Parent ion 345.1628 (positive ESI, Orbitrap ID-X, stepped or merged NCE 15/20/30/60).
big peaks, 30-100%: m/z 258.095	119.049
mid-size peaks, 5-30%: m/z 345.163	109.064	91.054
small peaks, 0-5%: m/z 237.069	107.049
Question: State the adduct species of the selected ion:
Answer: [M+H]+
Question: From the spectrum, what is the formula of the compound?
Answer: C19H24N2O2S
Question: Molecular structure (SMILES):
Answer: Cc1ccccc1C(=O)NC(C)C(c1cccs1)N1CCOCC1
